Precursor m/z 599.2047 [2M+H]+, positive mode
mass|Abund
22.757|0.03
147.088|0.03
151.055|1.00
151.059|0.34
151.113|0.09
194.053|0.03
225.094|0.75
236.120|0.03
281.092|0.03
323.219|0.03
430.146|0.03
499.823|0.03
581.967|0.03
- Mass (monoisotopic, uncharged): 299.0991
- State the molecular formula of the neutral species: C14H18FNO3S
- Predicted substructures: amide, sulfone, benzene ring, aryl fluoride
- SMILES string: Cc1cc(F)cc(C)c1C(=O)NCC1CCCS1(=O)=O
- Instrument: Bruker timsTOF Pro 2
- CE: 60 eV
- Collision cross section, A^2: 231.6
